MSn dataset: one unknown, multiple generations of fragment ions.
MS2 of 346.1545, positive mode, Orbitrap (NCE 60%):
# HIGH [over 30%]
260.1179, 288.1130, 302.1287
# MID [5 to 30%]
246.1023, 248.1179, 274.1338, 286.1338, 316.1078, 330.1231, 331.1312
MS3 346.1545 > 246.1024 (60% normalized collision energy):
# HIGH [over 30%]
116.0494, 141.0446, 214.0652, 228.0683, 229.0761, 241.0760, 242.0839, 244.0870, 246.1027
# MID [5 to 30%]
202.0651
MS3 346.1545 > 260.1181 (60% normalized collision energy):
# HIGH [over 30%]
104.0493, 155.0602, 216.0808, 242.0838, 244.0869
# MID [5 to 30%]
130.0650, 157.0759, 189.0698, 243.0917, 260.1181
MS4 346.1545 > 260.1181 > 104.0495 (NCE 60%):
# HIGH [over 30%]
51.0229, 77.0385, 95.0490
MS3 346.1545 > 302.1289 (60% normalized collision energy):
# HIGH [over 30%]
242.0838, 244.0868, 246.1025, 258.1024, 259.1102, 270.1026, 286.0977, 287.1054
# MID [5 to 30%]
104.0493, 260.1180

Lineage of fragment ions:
C21H20N3O2+ -(C4H6O2)-> C17H14N3+
C21H20N3O2+ -(C2H4O)-> C19H16N3O+
{"adduct": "[M+H]+", "formula": "C21H19N3O2", "name": "2-amino-5-ethyl-4-(4-hydroxy-3-methoxyphenyl)-6-phenylnicotinonitrile", "smiles": "c1(-c2ccc(O)c(OC)c2)c(C#N)c(N)nc(-c2ccccc2)c1CC"}
